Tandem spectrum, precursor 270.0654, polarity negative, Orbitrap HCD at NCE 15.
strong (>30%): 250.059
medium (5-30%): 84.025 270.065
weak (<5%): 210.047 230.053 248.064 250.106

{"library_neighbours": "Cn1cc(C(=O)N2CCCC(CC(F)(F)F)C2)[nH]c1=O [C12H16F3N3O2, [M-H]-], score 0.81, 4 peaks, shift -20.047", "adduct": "[M-H]-", "formula": "C12H9F4N3", "smiles": "Fc1ccc2ncnc(NC3CC3C(F)(F)F)c2c1"}
